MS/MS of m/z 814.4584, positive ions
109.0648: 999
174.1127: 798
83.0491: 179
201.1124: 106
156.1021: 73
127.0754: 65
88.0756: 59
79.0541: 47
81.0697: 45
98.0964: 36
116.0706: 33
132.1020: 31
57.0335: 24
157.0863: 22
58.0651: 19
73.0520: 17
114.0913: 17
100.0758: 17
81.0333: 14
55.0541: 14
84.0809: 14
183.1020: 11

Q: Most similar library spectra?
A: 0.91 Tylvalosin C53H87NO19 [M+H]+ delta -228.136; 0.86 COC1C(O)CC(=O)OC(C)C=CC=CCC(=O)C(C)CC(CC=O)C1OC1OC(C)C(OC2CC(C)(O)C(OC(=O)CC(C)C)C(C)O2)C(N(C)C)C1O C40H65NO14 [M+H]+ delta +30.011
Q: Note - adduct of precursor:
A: [M+H]+
Q: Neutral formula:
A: C41H67NO15
Q: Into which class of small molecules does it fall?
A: Carbohydrates and carbohydrate conjugates
Q: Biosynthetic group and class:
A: Polyketides; Macrolides; Erythromycins
Q: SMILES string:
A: CCC(=O)OC1CC(=O)OC(C)CC=CC=CC(O)C(C)CC(CC=O)C(OC2OC(C)C(OC3CC(C)(O)C(OC(=O)CC)C(C)O3)C(N(C)C)C2O)C1OC
Q: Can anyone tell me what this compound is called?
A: Midecamycin
Q: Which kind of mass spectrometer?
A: Orbitrap ID-X
Q: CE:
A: NCE 20/30/60 merged
